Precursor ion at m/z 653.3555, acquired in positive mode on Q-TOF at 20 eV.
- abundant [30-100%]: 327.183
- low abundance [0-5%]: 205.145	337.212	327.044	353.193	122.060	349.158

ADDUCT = [2M+H]+
FORMULA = C18H22N4O2
FRAGMENTS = 327.183 C18H23N4O2+
GROUPS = amide; lactam; pyridine
NAME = 1,3-dimethyl-N-{[(2R,3S)-1-methyl-5-oxo-2-(pyridin-4-yl)pyrrolidin-3-yl]methyl}-1H-pyrrole-2-carboxamide
SMILES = Cc1ccn(C)c1C(=O)NCC1CC(=O)N(C)C1c1ccncc1
